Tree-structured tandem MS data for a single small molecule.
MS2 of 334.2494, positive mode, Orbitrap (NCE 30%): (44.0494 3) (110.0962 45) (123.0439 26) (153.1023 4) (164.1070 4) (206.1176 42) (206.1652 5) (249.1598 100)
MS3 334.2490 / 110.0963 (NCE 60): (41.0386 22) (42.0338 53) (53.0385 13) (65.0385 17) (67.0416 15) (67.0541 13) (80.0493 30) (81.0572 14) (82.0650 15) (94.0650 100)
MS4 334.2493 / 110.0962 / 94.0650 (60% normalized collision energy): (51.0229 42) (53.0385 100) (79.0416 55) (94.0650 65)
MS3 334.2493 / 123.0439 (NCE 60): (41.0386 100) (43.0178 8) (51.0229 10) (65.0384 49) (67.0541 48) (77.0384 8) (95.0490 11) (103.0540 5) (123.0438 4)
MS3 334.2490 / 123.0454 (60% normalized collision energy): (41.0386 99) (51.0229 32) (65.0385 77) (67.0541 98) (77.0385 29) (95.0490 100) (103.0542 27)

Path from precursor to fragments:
C19H32N3O2+, minus C12H20N2O2 gives C7H12N+, minus CH4 gives C6H8N+
C19H32N3O2+, minus C12H25N3 gives C7H7O2+
What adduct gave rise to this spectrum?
[M+H]+
Which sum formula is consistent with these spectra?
C19H31N3O2
Annotated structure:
CN1CCC(CNC(=O)c2oc(C)cc2C)(N2CCCCC2)CC1
